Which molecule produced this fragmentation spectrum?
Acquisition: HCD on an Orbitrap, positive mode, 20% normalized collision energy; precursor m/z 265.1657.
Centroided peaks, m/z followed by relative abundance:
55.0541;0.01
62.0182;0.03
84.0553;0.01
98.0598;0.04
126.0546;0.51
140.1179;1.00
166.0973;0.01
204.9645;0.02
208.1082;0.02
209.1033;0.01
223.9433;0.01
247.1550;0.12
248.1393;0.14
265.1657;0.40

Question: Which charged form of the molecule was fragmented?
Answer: [M+H]+
Question: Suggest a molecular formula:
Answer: C13H20N4O2
Question: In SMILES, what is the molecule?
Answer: CC(C)Cn1cc(NC(=O)C2CCNC(=O)C2)cn1
